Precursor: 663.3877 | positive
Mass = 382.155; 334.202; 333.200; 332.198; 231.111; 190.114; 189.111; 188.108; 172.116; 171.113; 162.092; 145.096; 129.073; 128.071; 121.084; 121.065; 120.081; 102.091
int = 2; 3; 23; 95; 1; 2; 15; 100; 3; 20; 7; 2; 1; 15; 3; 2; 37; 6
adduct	[2M+H]+
neutral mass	331.1896
formula	C18H25N3O3
smiles	CC(NC(=O)N1CCOCC1C)c1ccc(NC(=O)C2CC2)cc1
instrument	Bruker timsTOF Pro 2
collision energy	stepped 20/40/60 eV
ccs	253.2
